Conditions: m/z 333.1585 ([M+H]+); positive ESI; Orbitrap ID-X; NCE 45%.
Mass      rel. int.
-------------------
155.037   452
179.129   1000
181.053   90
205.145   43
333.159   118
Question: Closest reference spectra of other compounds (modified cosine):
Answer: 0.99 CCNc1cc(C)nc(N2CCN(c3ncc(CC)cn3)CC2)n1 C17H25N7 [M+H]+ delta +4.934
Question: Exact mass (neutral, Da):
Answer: 332.1516
Question: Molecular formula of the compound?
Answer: C16H21ClN6
Question: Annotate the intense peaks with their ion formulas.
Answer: 205.145 C11H17N4+; 181.053 C9H10ClN2+; 179.129 C9H15N4+; 155.037 C7H8ClN2+
Question: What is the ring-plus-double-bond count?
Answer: 9
Question: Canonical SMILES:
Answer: Cc1cc(N(C)C)nc(N2CCN(c3ccc(Cl)cn3)CC2)n1
